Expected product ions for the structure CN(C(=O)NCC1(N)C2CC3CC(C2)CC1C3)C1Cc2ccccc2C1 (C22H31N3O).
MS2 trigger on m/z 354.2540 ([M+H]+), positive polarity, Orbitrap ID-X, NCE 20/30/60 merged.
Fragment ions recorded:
117.0696 100 C9H9+
337.2276 21 C22H29N2O+
174.0914 19 C11H12NO+
148.1119 13 C10H14N+
354.2536 9 C22H32N3O+
106.0649 5
189.1022 5 C11H13N2O+
